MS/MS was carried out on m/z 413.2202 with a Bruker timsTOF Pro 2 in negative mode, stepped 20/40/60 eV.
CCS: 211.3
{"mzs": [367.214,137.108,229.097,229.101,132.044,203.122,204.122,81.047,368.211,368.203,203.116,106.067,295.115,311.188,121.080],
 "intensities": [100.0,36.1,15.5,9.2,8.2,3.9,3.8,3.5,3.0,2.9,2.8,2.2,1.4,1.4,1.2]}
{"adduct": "[M+HCOO]-", "neutral_mass": "368.2212", "candidate_formulas": "C13H30ClFN8O (+1.3 ppm), C21H28N4O2 (+2.1 ppm), C13H32N6O4S (+3.9 ppm), C17H24N10 (+9.4 ppm); 41 CHNOPSFCl formulas within 10 ppm", "formula": "C21H28N4O2", "precursor_ion": "C22H29N4O4-", "fragments": "367.214 C21H27N4O2-; 229.097 C13H13N2O2-; 137.108 C8H13N2-", "smiles": "O=C(Nc1cc(C(=O)NCC2CC2)ccc1C)c1cnn(C(C)CC)c1C", "name": "1-(butan-2-yl)-N-{5-[(cyclopropylmethyl)carbamoyl]-2-methylphenyl}-5-methyl-1H-pyrazole-4-carboxamide"}
